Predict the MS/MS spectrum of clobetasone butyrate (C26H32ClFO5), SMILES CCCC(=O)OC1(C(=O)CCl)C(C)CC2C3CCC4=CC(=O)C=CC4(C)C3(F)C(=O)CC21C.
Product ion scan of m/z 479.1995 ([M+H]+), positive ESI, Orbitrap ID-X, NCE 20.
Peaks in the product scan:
71.0490 (100)(C4H7O+) 279.1391 (53)(C16H20FO3+) 343.1467 (32)(C18H25ClFO3+) 43.0542 (22)(C3H7+) 187.0754 (20)(C12H11O2+) 371.1421 (19)(C19H25ClFO4+) 183.0574 (18)(C10H12ClO+) 211.0526 (16) 147.0806 (14)(C10H11O+) 329.1315 (14)(C17H23ClFO3+) 317.1550 (13)(C19H22FO3+) 479.2021 (13) 293.1547 (9)(C17H22FO3+) 325.1360 (8)(C18H23ClFO2+) 266.1666 (8)(C19H22O+) 276.1517 (8)(C17H21FO2+) 161.0974 (8) 159.0805 (8)(C11H11O+) 41.0386 (7)(C3H5+) 295.1720 (7)
